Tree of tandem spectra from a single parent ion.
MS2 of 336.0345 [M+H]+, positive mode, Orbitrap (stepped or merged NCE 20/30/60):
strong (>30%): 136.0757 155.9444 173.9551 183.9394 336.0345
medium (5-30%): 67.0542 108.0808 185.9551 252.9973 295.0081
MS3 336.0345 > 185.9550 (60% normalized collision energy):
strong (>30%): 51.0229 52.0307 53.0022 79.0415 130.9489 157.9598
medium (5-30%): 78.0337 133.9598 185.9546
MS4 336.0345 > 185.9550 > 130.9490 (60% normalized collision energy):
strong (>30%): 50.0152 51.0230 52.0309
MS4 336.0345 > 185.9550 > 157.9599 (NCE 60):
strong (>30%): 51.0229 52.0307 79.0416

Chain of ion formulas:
C14H15BrN3O2+ -(C8H10N2O)-> C6H5BrNO+ -(C2HNO)-> C4H4Br+
C14H15BrN3O2+ -(C8H10N2O)-> C6H5BrNO+ -(CO)-> C5H5BrN+
Question: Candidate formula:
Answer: C14H14BrN3O2
Question: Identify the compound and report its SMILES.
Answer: Cc1cc(C2CCCN2C(=O)c2cncc(Br)c2)on1
